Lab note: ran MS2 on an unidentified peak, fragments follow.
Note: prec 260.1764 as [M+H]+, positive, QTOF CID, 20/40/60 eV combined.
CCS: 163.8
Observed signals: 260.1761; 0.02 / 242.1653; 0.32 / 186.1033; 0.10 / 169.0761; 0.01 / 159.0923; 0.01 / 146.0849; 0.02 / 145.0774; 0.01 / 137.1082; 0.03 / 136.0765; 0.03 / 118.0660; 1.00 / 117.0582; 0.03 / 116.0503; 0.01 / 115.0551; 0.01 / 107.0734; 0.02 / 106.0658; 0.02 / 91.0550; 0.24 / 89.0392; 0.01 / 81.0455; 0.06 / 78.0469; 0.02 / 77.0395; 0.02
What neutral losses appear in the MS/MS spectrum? H2O (water) to 242.1653. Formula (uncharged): C15H21N3O. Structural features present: alcohol, aniline nitrogen, benzene ring, pyrazole. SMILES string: C(C)(C)Cn1cc(CNc2cccc(CO)c2)cn1.
